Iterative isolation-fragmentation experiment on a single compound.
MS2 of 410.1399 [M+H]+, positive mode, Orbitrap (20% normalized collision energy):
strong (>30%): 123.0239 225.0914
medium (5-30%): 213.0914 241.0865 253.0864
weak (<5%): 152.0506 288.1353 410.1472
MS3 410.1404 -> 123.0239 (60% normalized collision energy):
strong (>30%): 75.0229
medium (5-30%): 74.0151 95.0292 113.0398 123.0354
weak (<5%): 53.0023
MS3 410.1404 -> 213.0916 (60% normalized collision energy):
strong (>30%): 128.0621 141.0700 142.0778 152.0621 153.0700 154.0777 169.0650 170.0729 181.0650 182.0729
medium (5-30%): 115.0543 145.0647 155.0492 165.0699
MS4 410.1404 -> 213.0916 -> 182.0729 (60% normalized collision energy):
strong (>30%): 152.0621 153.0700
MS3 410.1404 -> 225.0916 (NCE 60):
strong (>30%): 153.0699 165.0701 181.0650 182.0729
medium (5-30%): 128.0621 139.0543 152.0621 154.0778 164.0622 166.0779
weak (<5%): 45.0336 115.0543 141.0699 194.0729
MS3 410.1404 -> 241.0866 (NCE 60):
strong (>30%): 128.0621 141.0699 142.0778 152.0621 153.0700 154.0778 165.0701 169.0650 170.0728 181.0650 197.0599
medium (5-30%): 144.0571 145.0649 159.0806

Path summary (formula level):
C23H21FNO5+ -(C16H17NO4)-> C7H4FO+
C23H21FNO5+ -(C9H8FNO3)-> C14H13O2+ -(CH3O)-> C13H10O+
C23H21FNO5+ -(C8H8FNO3)-> C15H13O2+
{"formula": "C23H20FNO5", "class": "Benzenoids / Naphthalenes", "smiles": "COc1ccc2cc(OCC3(C(=O)O)CN(C(=O)c4ccc(F)cc4)C3)ccc2c1"}
